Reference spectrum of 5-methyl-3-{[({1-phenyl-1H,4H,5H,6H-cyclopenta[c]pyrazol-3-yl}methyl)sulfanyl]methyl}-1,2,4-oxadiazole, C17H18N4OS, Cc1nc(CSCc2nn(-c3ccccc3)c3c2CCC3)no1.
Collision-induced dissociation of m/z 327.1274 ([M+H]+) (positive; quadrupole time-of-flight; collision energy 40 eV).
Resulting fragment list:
mz_values: [77.0389,104.0502,117.0581,128.0535,130.0659,156.0815,157.0885,169.0782,170.0973,182.0839,197.1082]
intensity_values: [3,4,5,2,4,15,8,4,6,3,100]
annotation: ["C6H5+","C7H6N+",null,null,null,null,null,"C8H13N2S+",null,"C12H10N2+","C13H13N2+"]
